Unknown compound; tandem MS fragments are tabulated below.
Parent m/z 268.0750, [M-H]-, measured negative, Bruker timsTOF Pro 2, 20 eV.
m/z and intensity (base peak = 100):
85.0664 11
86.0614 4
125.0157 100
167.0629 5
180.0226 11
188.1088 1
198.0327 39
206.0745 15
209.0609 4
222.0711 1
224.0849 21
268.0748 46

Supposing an [M-H]- ion, M works out to 268.0750 + 1.0073 = 269.0823 Da.
Accurate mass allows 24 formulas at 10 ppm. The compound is C13H16ClNO3 (+1.5 ppm, 6 rings plus double bonds).
Assigned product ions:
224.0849 C12H15ClNO-, loss of carbon dioxide (CO2)
209.0609 C11H12ClNO-, loss of C2H3O2
206.0745 C12H13ClN-, loss of CH2O3
198.0327 C9H9ClNO2-, loss of C4H6O
180.0226 C9H7ClNO-, loss of C4H8O2
125.0157 C7H6Cl-, loss of C6H9NO3
86.0614 C4H8NO-, loss of C9H7ClO2
85.0664 C5H9O-, loss of C8H6ClNO2
Formula C13H16ClNO3 - structure CC(C)C(=O)N(CC(=O)O)Cc1ccc(Cl)cc1.
